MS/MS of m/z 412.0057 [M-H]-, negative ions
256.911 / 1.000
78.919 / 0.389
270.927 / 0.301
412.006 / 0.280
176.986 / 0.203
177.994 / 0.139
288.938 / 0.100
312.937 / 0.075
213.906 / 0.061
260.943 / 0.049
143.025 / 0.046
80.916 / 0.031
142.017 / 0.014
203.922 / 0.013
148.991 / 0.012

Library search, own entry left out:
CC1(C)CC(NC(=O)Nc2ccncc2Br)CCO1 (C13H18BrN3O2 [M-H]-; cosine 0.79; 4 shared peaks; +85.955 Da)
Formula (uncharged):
C16H17BrClN3O3
Precursor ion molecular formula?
C16H16BrClN3O3-
Can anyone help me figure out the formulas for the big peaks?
312.937 C11H7BrClN2O2-; 270.927 C9H5BrClN2O-; 256.911 C8H3BrClN2O-; 177.994 C8H3ClN2O-; 176.986 C8H2ClN2O-; 143.025 C8H3N2O-; 78.919 Br-
Compound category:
Benzodiazines
Top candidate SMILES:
O=C(CC1NCCCC1O)Cn1cnc2cc(Br)c(Cl)cc2c1=O
Name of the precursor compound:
Halofuginone
Natural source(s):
Hydrangea febrifuga
MS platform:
Orbitrap ID-X, MSn scans merged into one pseudo-MS2
CE:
merged NCE 20/30/40/60
